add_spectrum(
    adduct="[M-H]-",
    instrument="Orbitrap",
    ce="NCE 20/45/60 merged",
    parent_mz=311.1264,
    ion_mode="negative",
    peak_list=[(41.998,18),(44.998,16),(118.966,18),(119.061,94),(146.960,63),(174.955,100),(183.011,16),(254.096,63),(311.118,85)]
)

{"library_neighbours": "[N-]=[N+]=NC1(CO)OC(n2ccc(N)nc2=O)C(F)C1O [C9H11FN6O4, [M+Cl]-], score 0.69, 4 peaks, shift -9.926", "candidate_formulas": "C15H16N6O2 (+0.6 ppm), C10H19F3N6S (-2.3 ppm), C14H29ClOS2 (-3.7 ppm), C13H21N4O3P (-4.6 ppm); 23 CHNOPSFCl formulas within 5 ppm", "formula": "C15H16N6O2", "diagnostic_ions": "41.998 = cyanate", "groups": "imide, urea, benzene ring", "smiles": "O=C1NCCN1C(=O)N1CC(n2cc(-c3ccccc3)nn2)C1"}
